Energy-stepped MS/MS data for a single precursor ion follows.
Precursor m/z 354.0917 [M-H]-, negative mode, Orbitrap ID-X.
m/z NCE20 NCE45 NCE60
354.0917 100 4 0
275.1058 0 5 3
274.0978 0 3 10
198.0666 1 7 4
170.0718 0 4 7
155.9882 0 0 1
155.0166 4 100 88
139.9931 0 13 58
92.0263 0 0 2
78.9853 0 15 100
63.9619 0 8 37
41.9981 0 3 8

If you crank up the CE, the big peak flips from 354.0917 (C18H16N3O3S-) to 78.9853 (CH3O2S-).
Q: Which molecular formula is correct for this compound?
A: C18H17N3O3S
Q: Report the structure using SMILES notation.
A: Cn1ccnc1-c1cccc(NC(=O)c2ccc(S(C)(=O)=O)cc2)c1
